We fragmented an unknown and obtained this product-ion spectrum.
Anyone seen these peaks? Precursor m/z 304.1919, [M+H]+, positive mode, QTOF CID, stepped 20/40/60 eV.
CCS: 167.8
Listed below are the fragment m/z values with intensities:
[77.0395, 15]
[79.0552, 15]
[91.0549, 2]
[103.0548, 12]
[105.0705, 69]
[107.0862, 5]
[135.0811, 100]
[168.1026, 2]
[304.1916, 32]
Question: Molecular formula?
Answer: C18H25NO3
Question: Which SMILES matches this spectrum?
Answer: COc1ccc(C)cc1CN1C(C(=O)O)CC2CCCCC21
Question: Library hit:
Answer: 1-[(2-methoxy-5-methylphenyl)methyl]-octahydro-1H-indole-2-carboxylic acid
